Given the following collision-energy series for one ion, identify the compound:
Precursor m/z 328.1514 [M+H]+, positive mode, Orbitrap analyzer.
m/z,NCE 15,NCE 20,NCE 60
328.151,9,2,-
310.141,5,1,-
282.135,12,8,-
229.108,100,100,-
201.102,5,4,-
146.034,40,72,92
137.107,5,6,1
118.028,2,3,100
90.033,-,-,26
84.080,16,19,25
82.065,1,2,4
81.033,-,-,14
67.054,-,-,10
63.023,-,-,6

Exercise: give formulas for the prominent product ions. 229.108 C12H13N4O+, 146.034 C7H4N3O+, 90.033 C6H4N+, 84.080 C5H10N+, 81.033 C5H5O+, 67.054 C5H7+
What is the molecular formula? C15H17N7O2
Write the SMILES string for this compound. c1(CO)cn(C2CCCN(C(=O)c3ccc4n[nH]nc4c3)C2)nn1
